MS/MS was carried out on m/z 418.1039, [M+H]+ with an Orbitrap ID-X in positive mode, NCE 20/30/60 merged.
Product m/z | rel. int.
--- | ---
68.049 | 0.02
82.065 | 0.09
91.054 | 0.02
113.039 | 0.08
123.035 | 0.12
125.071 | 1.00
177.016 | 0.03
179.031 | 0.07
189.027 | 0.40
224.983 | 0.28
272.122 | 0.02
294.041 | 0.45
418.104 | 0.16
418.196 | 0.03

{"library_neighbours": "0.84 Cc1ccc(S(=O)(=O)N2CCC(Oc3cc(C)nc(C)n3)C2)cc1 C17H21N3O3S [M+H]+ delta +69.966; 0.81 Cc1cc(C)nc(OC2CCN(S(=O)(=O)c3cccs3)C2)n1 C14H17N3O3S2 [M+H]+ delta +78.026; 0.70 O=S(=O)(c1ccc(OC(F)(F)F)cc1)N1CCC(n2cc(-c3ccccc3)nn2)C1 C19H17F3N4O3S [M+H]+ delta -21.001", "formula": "C17H18F3N3O4S", "fragments": "294.041 C11H11F3NO3S+, 224.983 C7H4F3O3S+, 125.071 C6H9N2O+", "smiles": "c1cc(S(=O)(=O)N2CCC(Oc3nc(C)cc(C)n3)C2)ccc1OC(F)(F)F"}
